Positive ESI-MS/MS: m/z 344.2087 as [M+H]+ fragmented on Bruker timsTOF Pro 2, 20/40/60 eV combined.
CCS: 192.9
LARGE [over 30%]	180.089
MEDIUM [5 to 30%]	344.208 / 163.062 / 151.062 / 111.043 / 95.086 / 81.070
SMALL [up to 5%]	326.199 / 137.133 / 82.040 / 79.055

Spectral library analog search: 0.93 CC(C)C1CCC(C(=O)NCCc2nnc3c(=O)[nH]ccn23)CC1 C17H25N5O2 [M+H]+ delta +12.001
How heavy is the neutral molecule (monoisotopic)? 343.2008
Top-ranked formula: C18H25N5O2
Q: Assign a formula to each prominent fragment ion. 180.089 C7H10N5O+; 163.062 C7H7N4O+; 151.062 C6H7N4O+
Canonical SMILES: O=C(NCCc1nnc2c(=O)[nH]ccn12)C1CCC2CCCCC2C1
Name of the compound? N-(2-{8-oxo-7H,8H-[1,2,4]triazolo[4,3-a]pyrazin-3-yl}ethyl)-decahydronaphthalene-2-carboxamide
